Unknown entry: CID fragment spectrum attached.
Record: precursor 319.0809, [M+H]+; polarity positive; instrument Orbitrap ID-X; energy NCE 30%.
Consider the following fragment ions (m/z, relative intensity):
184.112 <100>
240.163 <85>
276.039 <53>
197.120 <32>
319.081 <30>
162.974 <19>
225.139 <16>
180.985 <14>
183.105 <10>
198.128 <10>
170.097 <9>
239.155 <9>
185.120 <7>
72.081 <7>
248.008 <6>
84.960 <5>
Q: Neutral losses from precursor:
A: Br (a bromine radical) to 240.163
Q: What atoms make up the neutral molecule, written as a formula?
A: C16H19BrN2
Q: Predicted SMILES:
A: CCN1CCn2c3c(c4cc(Br)ccc42)CCCC31
Q: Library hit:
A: Antidepressant agent 1
